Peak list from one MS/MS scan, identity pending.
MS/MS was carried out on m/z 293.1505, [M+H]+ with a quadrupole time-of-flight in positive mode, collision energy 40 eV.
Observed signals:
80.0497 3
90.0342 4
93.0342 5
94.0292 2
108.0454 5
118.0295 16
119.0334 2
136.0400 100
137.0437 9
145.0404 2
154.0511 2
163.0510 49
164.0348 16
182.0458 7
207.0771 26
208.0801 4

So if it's [M+H]+, the molecule itself is 293.1505 - 1.0073 = 292.1432 Da.
Even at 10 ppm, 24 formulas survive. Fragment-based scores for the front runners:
C15H20N2O4 +3.1 ppm, 94%
C13H17FN6O -5.4 ppm, 34%
C9H21N6O3P +6.7 ppm, 31%
C6H19F3N8S +9.2 ppm, 58%
C15H20N2O4 was retained as the molecular formula: +3.1 ppm, RDBE 7, best fragment agreement.
Product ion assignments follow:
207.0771 C10H11N2O3+, loss of C5H10O
164.0348 C8H6NO3+, loss of C7H15NO
163.0510 C8H7N2O2+, loss of C7H14O2
136.0400 C7H6NO2+, loss of C8H15NO2
118.0295 C7H4NO+, loss of C8H17NO3
With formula C15H20N2O4, the structure that explains the spectrum is Cc1nc(C(=O)NCCOC2CCCC2)ccc1C(=O)O.
